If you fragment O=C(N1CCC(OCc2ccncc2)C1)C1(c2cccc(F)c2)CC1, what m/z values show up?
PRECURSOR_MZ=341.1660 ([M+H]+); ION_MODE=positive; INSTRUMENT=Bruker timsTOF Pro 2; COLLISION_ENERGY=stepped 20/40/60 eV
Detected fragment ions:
92.0499:5%
108.0448:3%
109.0464:14%
110.0603:2%
115.0547:25%
133.0454:13%
135.0611:71%
163.0565:10%
204.1189:3%
313.1728:8%
341.1671:100%
CCS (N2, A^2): 175.6
